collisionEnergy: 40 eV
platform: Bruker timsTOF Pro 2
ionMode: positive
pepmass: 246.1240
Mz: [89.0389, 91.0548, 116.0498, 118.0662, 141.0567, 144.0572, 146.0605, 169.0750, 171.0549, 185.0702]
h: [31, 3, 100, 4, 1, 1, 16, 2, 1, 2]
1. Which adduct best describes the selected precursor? [M+H]+
2. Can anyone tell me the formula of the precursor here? C13H16N3O2+
3. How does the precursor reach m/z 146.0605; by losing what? C4H8N2O
4. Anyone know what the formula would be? C13H15N3O2
5. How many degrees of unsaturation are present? 8
6. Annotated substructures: amide; methoxy; secondary amine; nitrile; benzene ring
7. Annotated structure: COc1cc(C#N)ccc1CNC1(C(N)=O)CC1
